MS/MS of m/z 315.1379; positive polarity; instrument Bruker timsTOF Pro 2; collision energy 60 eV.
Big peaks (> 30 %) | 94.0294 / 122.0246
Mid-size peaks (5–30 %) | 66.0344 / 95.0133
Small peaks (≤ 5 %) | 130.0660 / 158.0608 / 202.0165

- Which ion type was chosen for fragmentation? [M+H]+
- What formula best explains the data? C14H22N2O4S
- What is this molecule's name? N-{[5-(2,2,3,3-tetramethylazetidine-1-carbonyl)furan-2-yl]methyl}methanesulfonamide
- Canonical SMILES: CC1(C)CN(C(=O)c2ccc(CNS(C)(=O)=O)o2)C1(C)C
